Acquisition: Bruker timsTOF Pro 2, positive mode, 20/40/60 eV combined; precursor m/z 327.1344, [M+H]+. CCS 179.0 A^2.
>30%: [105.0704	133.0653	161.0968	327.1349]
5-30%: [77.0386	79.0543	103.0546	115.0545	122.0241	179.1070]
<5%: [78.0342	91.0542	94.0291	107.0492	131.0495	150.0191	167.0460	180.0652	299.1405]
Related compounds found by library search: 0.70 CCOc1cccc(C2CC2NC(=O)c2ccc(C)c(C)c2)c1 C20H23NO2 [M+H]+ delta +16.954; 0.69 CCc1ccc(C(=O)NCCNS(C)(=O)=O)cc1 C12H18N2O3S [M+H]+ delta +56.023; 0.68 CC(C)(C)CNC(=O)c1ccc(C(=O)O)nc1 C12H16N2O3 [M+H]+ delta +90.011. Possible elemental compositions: C18H24ClFS (0.0 ppm), C18H18N2O4 (+1.4 ppm), C15H22ClF3O2 (+3.3 ppm); 54 CHNOPSFCl formulas within 10 ppm. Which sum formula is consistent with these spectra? C18H18N2O4. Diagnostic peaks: 77.0386 = phenyl. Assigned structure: CCOc1ccc(C2(NC(=O)c3ccc(C(=O)O)cn3)CC2)cc1.
